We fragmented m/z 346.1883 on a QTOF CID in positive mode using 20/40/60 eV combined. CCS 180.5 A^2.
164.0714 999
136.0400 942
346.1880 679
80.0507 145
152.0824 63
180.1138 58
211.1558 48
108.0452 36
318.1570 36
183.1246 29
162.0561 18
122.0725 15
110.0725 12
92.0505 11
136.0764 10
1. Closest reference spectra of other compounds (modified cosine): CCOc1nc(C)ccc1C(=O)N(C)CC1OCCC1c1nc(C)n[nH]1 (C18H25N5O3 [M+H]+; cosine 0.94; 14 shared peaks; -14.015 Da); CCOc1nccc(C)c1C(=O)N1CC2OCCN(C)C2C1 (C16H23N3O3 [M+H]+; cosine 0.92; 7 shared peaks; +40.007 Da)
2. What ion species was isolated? [M+H]+
3. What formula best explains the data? C17H23N5O3
4. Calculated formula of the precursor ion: C17H24N5O3+
5. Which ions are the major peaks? 164.0714 C9H10NO2+, 152.0824 C7H10N3O+, 136.0400 C7H6NO2+, 108.0452 C6H6NO+, 80.0507 C5H6N+
6. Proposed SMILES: CCOc1nccc(C)c1C(=O)N(C)CC1OCCC1c1ncn[nH]1
